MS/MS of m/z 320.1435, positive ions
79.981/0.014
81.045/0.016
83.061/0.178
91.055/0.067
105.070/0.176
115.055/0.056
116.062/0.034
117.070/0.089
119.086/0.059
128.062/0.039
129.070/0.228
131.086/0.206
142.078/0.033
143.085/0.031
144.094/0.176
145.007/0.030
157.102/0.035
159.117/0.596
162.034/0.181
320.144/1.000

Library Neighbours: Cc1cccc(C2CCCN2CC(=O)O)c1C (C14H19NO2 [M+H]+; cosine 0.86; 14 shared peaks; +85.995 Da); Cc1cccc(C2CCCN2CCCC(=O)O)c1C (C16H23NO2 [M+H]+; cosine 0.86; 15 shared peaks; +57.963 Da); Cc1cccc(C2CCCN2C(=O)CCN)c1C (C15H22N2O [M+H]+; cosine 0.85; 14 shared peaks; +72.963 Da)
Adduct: [M+H]+
Formula: C16H21N3O2S
Diagnostic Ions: 91.055 = benzyl/tropylium
Smiles: Cc1cccc2c1CC(C)(C)N(S(=O)(=O)c1ccnn1C)C2
Name: 3,3,5-trimethyl-2-[(1-methyl-1H-pyrazol-5-yl)sulfonyl]-1,2,3,4-tetrahydroisoquinoline
Instrument: Bruker timsTOF Pro 2
Collision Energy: stepped 20/40/60 eV
Ccs: 172.7
